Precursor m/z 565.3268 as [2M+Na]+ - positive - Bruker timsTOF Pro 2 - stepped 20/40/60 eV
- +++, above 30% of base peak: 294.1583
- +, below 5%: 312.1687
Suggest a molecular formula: C16H21N3O
Product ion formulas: 294.1583 C16H21N3NaO+
